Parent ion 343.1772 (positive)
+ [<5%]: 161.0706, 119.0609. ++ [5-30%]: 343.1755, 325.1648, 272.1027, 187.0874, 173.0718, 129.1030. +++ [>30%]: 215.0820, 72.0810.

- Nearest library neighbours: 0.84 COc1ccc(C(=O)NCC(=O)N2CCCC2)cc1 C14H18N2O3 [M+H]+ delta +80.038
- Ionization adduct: [M+H]+
- Formula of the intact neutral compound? C18H22N4O3
- Translate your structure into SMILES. O=C(CCCc1nc(-c2ccccc2)no1)NCC(=O)N1CCCC1
- MS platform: Bruker timsTOF Pro 2
- Which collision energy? 20 eV
- CCS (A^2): 177.2
